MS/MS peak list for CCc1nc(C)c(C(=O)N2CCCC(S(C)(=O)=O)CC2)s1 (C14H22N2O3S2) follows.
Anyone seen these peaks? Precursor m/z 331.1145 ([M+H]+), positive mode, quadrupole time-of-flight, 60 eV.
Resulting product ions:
m/z,rel. int.
70.9952,27
72.0030,24
79.0544,9
96.0805,11
98.0967,27
126.0374,100
127.0451,90
140.0530,17
141.0610,70
154.0328,36
154.0688,41
169.0797,11
183.0959,24
251.1217,9
Collision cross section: 173.9
